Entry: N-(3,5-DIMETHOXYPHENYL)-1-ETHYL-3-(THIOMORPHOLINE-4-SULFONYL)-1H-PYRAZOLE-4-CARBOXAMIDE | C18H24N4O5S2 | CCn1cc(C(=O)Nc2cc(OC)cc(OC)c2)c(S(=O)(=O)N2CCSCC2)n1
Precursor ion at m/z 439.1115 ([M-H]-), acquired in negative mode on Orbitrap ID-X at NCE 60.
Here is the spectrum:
+++, > 30 %: 95.0608 [C5H7N2-], 58.9955 [C2H3S-]
++, 5–30 %: 200.0488, 274.1187 [C14H16N3O3-], 77.9649 [NO2S-], 67.0295, 63.9618 [O2S-], 167.0606, 152.0707
